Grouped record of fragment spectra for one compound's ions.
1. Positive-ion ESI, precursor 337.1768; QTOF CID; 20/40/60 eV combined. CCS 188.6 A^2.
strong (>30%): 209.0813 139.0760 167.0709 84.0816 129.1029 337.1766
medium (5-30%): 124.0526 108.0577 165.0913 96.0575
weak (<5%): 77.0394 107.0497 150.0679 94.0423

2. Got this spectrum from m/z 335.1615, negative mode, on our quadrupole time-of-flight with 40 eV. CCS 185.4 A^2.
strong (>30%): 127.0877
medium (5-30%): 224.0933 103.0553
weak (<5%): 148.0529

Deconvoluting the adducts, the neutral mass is 336.1695 from 337.1768 as [M+H]+, 336.1688 from 335.1615 as [M-H]-.
Q: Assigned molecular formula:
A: C17H24N2O5
Q: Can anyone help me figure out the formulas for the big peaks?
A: from the [M-H]- precursor, 224.0933 C11H14NO4-; 127.0877 C6H11N2O-; 103.0553 C8H7-
Q: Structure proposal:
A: COc1ccc(C(CC(=O)O)NC(=O)CN2CCCC2)cc1OC
Q: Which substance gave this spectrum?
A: 3-(3,4-dimethoxyphenyl)-3-[2-(pyrrolidin-1-yl)acetamido]propanoic acid
